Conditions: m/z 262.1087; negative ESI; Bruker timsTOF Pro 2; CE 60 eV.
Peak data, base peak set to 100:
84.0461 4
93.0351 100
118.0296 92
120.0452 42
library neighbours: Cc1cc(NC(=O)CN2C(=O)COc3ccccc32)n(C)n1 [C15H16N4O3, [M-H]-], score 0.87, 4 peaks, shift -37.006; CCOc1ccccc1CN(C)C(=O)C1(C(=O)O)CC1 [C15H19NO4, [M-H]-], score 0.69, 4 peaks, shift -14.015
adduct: [M-H]-
candidate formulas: C14H17NO4 (+0.8 ppm), C11H18FNO5 (-3.5 ppm), C8H18N5O3P (+4.8 ppm), C7H14FN7O3 (+6.7 ppm), C12H14FN5O (-8.6 ppm); 14 CHNOPSFCl formulas within 10 ppm
formula: C14H17NO4
fragments: 120.0452 C7H6NO-; 118.0296 C7H4NO-; 93.0351 C6H5O-; 84.0461 C4H6NO-
groups: carboxylic acid, amide, benzene ring
name: 1-{[(2-ethoxyphenyl)methyl]carbamoyl}cyclopropane-1-carboxylic acid
smiles: CCOc1ccccc1CNC(=O)C1(C(=O)O)CC1
